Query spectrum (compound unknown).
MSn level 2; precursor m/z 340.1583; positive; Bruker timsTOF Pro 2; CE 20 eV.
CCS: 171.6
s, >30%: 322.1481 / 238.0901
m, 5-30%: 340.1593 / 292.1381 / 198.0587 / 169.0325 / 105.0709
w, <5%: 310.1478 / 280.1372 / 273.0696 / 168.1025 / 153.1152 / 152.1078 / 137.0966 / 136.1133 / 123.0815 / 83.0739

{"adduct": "[M+H]+", "neutral_mass": "339.1504", "precursor_ion": "C17H26NO4S+", "fragments": "322.1481 C17H24NO3S+; 292.1381 C16H22NO2S+; 238.0901 C12H16NO2S+; 198.0587 C9H12NO2S+; 169.0325 C8H9O2S+", "neutral_losses": "H2O (water) to 322.1481", "formula": "C17H25NO4S", "rdbe": "6", "groups": "alcohol; sulfonamide; benzene ring; pyrrolidine", "name": "3-[1-(2-ethylbenzenesulfonyl)pyrrolidin-2-yl]oxan-4-ol", "smiles": "CCc1ccccc1S(=O)(=O)N1CCCC1C1COCCC1O"}
